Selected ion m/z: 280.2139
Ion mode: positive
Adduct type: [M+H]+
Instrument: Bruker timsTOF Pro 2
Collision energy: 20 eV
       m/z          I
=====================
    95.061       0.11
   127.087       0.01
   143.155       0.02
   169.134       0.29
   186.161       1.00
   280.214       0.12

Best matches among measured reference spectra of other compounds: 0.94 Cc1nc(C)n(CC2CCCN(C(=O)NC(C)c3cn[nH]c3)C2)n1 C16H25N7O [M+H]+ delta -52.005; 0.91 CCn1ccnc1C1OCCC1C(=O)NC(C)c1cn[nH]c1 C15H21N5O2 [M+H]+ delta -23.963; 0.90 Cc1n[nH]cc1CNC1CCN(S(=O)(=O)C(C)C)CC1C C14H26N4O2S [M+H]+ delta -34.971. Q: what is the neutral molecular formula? C14H25N5O. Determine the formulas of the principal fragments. 186.161 C9H20N3O+; 169.134 C9H17N2O+; 95.061 C5H7N2+. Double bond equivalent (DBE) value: 5. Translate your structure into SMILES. C1(CN(C)CC)CCN(C(=O)NC(C)c2cn[nH]c2)C1.
